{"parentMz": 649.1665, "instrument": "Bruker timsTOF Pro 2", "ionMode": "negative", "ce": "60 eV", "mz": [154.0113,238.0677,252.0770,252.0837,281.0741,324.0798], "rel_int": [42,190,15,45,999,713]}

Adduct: [2M-H]-
Formula: C14H13F2N3O4
Fragments: 324.0798 C14H12F2N3O4-, 154.0113 C7H2F2NO-
Smiles: O=C(c1ccc(F)c(O)c1F)N1CCC(c2n[nH]c(=O)o2)CC1
